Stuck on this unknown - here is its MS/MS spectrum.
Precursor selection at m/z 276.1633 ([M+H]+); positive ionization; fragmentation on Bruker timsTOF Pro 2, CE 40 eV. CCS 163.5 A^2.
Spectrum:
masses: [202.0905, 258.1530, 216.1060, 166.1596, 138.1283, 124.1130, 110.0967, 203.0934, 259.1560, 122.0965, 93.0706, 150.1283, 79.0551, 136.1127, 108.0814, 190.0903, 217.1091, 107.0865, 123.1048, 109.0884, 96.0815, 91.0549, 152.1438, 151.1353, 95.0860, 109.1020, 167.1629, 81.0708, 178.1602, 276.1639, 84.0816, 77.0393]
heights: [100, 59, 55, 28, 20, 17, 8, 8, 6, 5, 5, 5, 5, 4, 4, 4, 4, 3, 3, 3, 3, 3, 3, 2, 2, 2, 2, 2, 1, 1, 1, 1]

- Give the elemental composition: C13H25NO3S
- Molecule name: 7-(2-hydroxy-3-methylbutyl)-2lambda6-thia-7-azaspiro[4.5]decane-2,2-dione
- SMILES: CC(C)C(O)CN1CCCC2(CCS(=O)(=O)C2)C1
